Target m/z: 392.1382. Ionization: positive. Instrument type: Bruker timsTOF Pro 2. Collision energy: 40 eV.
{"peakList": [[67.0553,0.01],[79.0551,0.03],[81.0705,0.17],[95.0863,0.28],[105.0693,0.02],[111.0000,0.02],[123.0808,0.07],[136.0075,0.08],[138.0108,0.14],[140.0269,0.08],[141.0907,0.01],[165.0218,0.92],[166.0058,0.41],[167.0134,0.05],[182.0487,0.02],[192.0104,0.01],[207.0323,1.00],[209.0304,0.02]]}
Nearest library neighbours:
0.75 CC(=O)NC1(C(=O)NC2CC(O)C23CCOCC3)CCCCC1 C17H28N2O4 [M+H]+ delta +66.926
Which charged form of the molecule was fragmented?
[M+H]+
Formula:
C19H22ClN3O4
SMILES:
c1cc(Cl)ccc1C(NC(=O)CC1CCC(C(=O)O)CC1)c1noc(C)n1
